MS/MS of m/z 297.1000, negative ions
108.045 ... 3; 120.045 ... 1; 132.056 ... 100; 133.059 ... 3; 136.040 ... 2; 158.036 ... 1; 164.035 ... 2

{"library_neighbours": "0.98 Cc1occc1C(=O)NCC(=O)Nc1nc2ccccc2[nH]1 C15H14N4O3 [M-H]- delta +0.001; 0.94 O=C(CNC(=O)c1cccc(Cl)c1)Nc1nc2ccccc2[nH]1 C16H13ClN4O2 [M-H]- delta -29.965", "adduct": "[M-H]-", "formula": "C15H14N4O3", "groups": "amide; benzene ring; furan; imidazole", "smiles": "N(C(=O)C(C)NC(=O)c1ccoc1)c1nc2ccccc2[nH]1", "instrument": "Bruker timsTOF Pro 2", "collision_energy": "40 eV", "ccs": "172.6"}
